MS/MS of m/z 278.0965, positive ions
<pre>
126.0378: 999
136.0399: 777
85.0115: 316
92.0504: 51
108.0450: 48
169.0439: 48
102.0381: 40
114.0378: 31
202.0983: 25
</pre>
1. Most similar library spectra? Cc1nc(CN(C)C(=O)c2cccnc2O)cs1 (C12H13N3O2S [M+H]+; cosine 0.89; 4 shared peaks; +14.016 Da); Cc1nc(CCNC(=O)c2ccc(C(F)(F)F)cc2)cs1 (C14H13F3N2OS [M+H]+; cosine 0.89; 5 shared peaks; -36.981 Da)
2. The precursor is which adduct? [M+H]+
3. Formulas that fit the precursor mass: C9H18ClF2NO4 (-0.1 ppm), C13H15N3O2S (+2.6 ppm), C6H18ClFN5O2P (+7.8 ppm), C6H15F3N5O2P (-8.4 ppm); 31 CHNOPSFCl formulas within 10 ppm
4. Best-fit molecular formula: C13H15N3O2S
5. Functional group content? amide; pyridine; thiazole
6. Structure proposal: Cc1nc(C)c(CNC(=O)c2cncc(C)c2O)s1
7. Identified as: N-[(2,4-dimethyl-1,3-thiazol-5-yl)methyl]-4-hydroxy-5-methylpyridine-3-carboxamide
8. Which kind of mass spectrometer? Bruker timsTOF Pro 2
9. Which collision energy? 40 eV
10. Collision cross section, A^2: 168.2
